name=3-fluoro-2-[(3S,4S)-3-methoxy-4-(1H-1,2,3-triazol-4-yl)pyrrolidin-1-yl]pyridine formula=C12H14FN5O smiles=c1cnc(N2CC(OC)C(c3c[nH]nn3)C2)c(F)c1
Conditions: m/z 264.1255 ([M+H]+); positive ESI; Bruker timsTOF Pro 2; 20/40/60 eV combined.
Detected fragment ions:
peaks = {76.018: 13, 80.050: 25, 82.065: 12, 92.050: 17, 96.025: 43, 112.076: 12, 125.051: 17, 135.048: 14, 136.057: 18, 137.052: 38, 163.067: 81, 175.067: 21, 204.094: 12, 232.100: 43, 264.126: 100}
